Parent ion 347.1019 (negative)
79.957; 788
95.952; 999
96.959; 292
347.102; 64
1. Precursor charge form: [M-H]-
2. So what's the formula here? C12H20N4O6S
3. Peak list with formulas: 79.957 O3S-
4. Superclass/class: Organic acids and derivatives / Carboxylic acids and derivatives
5. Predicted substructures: amide; secondary amine; urea; piperidine
6. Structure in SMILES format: O=C(NC1CCNCC1)C1CCC2CN1C(=O)N2OS(=O)(=O)O
7. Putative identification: Relebactam
8. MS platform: Orbitrap ID-X
9. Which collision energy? NCE 45%
